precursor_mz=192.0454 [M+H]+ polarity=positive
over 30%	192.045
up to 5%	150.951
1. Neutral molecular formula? C10H6FNO2
2. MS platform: Orbitrap ID-X
3. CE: 20% (normalized)
